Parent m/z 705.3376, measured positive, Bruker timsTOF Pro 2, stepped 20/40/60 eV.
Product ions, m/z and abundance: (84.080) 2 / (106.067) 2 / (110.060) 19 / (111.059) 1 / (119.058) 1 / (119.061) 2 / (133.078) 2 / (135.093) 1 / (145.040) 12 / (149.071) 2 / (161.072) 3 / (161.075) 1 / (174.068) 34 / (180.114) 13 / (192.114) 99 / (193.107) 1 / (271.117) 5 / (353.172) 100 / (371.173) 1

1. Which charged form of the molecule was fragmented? [2M+H]+
2. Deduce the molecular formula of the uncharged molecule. C18H20N6O2
3. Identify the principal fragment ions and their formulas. 353.172 C18H21N6O2+, 192.114 C10H14N3O+, 174.068 C9H8N3O+
4. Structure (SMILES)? CN1C(=O)CC(CNC(=O)c2ccc3[nH]cnc3c2)C1c1cnn(C)c1
